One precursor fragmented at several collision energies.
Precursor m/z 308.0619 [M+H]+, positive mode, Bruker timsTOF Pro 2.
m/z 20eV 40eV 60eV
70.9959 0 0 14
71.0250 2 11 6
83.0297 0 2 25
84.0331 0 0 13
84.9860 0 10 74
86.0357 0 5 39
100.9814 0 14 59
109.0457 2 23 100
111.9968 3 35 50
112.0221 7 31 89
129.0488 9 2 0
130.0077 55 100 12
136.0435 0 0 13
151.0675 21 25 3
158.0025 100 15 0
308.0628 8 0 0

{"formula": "C12H10FN5O2S", "smiles": "Cc1cc(-c2noc(CSc3nnc(O)[nH]3)n2)ccc1F"}
